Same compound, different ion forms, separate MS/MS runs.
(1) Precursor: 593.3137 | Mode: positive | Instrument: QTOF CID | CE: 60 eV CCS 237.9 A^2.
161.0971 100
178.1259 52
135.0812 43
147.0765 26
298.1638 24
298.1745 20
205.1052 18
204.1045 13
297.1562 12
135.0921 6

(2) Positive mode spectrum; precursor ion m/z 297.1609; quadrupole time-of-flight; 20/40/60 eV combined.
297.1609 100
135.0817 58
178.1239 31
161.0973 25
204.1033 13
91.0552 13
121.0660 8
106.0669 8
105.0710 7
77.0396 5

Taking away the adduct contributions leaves 296.1532 from 593.3137 as [2M+H]+; 296.1536 from 297.1609 as [M+H]+.
Elemental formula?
C18H20N2O2
Which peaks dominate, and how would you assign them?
from the [2M+H]+ precursor, 161.0971 C11H13O+, 135.0921 C8H11N2+, 135.0812 C9H11O+
Proposed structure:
c1(NC(=O)N2CCCc3cc(OC)ccc3C2)ccccc1
